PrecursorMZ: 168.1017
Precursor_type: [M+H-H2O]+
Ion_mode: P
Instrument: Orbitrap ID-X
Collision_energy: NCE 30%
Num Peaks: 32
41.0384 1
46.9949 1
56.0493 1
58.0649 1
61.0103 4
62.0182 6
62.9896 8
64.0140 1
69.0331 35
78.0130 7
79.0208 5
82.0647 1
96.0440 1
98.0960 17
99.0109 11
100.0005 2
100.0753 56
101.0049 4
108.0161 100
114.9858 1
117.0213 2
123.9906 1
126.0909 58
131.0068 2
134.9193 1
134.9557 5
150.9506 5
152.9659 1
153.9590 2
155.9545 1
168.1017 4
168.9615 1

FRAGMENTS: 126.0909 C7H12NO+, 100.0753 C5H10NO+, 69.0331 C4H5O+
FORMULA: C9H15NO3
RDBE: 3
GROUPS: carboxylic acid; lactam
SMILES: CC(CC(=O)O)N1CCCCC1=O
